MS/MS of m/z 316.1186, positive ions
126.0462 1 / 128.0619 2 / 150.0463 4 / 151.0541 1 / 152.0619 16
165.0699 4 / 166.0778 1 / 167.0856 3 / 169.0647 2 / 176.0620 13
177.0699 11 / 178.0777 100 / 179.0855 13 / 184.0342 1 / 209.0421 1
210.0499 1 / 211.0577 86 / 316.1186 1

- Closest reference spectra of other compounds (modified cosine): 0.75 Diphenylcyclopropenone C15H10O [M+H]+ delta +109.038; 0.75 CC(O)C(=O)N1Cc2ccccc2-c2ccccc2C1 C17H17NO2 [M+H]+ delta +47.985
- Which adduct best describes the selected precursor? [M+H]+
- So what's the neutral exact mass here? 315.1115
- Which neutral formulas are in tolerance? C8H19F2N7S2 (+0.6 ppm), C18H21NS2 (-0.7 ppm), C12H18ClN5O3 (+4.8 ppm); 19 CHNOPSFCl formulas within 5 ppm
- Elemental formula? C18H21NS2
- Which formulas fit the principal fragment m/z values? 211.0577 C14H11S+, 179.0855 C14H11+, 178.0777 C14H10+, 177.0699 C14H9+, 176.0620 C14H8+, 167.0856 C13H11+, 165.0699 C13H9+
- Going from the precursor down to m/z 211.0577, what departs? C4H11NS
- Enter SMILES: CN(C)CCSC1c2ccccc2CSc2ccccc21
- MS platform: Orbitrap ID-X, MSn scans merged into one pseudo-MS2
- Energy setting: merged NCE 15/20/40/60
